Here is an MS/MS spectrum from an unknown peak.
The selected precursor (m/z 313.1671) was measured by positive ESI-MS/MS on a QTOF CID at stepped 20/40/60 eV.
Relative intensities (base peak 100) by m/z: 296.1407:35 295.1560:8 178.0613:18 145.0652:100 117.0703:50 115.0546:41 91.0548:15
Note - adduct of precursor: [M+H]+. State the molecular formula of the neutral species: C17H20N4O2. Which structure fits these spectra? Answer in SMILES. CC(C)c1n[nH]c(C(N)=O)c1NC(=O)c1cccc2c1CCC2.
